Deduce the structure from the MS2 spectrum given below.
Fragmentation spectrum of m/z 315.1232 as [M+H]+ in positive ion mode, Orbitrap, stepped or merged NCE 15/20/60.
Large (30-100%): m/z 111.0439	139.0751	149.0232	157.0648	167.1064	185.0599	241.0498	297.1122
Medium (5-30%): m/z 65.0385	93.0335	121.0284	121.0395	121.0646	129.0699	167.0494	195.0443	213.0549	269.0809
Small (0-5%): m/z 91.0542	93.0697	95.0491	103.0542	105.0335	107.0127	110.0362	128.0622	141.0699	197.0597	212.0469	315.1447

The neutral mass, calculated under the [M+H]+ assumption, is 315.1232 - 1.0073 = 314.1159 Da.
How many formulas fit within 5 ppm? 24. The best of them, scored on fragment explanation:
C11H18N6O3S -0.6 ppm, 98%
C18H18O5 +1.6 ppm, 99%
C16H20F2O2S +2.3 ppm, 89%
C13H19ClN4O3 +4.3 ppm, 80%
C12H19N4O4P +4.9 ppm, 93%
Scoring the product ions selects C18H18O5 (mass error +1.6 ppm, RDBE 10).
Top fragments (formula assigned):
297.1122 C18H17O4+, loss of water (H2O)
269.0809 C16H13O4+, loss of ethanol (C2H6O)
241.0498 C14H9O4+, loss of C4H10O
213.0549 C13H9O3+, loss of C5H10O2
167.1064 C10H15O2+, loss of C8H4O3
149.0232 C8H5O3+, loss of C10H14O2
139.0751 C8H11O2+, loss of C10H8O3
Explained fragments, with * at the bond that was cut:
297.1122 *C(=O)c1ccccc1C(=O)c1ccc(OCC)c(OCC)c1
167.1064 *c1ccc(OCC)c(OCC)c1
149.0232 *C(=O)c1ccccc1C(=O)O
Here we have 2-(3,4-diethoxybenzoyl)benzoic Acid, C18H18O5, whose SMILES is CCOc1ccc(C(=O)c2ccccc2C(=O)O)cc1OCC.
